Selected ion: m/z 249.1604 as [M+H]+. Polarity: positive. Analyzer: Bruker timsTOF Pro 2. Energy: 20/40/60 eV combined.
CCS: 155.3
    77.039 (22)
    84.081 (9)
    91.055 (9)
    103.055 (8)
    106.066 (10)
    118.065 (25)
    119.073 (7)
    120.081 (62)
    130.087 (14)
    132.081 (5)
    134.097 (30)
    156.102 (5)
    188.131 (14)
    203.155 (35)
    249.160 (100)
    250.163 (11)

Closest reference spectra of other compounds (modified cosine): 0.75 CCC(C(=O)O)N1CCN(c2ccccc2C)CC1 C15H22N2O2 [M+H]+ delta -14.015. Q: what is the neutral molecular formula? C14H20N2O2. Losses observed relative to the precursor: CH2O2 (formic acid (or H2O + CO)) to 203.155. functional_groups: carboxylic acid, tertiary amine, aniline nitrogen, benzene ring, piperazine. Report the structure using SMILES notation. CC(C(=O)O)N1CCN(c2ccccc2)C(C)C1.
